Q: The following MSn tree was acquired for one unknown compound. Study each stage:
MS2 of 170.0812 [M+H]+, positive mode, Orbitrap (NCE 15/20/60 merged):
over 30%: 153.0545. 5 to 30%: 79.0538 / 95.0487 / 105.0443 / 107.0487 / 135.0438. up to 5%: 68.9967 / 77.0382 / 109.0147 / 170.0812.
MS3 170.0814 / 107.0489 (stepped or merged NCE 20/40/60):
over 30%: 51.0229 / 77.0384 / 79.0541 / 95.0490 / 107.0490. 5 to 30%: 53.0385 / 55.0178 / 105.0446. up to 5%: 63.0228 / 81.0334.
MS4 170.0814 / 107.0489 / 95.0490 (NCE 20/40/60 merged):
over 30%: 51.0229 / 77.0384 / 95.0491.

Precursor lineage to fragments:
C8H12NO3+, minus CH5NO2 gives C7H7O+, minus C gives C6H7O+
Q: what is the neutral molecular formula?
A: C8H11NO3
Q: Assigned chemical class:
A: Benzenoids / Phenols
Q: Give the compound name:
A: 5-Hydroxydopamine
Q: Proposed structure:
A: NCCc1cc(O)c(O)c(O)c1
Q: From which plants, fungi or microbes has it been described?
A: Vachellia rigidula
